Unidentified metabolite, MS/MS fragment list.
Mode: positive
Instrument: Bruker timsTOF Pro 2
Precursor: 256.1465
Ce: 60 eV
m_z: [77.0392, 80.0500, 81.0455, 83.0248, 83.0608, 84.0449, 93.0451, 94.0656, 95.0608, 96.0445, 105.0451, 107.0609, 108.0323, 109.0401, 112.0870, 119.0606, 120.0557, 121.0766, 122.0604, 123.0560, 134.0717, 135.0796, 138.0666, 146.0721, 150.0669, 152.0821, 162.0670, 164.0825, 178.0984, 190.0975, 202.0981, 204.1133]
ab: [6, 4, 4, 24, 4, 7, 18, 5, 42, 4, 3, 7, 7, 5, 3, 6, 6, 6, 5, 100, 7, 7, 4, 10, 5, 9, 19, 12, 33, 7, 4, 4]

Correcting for [M+H]+, the parent compound comes out at 256.1465 - 1.0073 = 255.1392 Da.
Of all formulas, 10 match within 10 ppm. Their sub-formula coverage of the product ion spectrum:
C13H22NO2P +1.6 ppm, 99%
C10H23FNO3P -2.9 ppm, 90%
C12H18FN3O2 +3.6 ppm, 97%
C12H21N3OS -5.1 ppm, 89%
C15H17N3O +8.1 ppm, 100%
Coverage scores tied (C12H18FN3O2, C15H17N3O); formula set to C12H18FN3O2 (+3.6 ppm, RDBE 5).
The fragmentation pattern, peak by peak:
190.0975 C10H12N3O+, loss of C2H7FO
152.0821 C7H10N3O+, loss of C5H9FO
134.0717 C7H8N3+, loss of C5H11FO2
108.0323 C5H4N2O+, loss of C7H15FNO
107.0609 C6H7N2+, loss of C6H12FNO2
95.0608 C5H7N2+, loss of C7H12FNO2
93.0451 C5H5N2+, loss of C7H14FNO2
84.0449 C4H6NO+, loss of C8H13FN2O
77.0392 C3H6FO+, loss of C9H13N3O
Suggested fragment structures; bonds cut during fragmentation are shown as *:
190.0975 *CCCN(C*)c1nc(C)cc(OC)n1
95.0608 *c1cc(C)nc(*)n1
93.0451 *c1cc(C)nc(*)n1
Record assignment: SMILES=COc1cc(C)nc(N2CCCC(F)(CO)C2)n1; formula=C12H18FN3O2
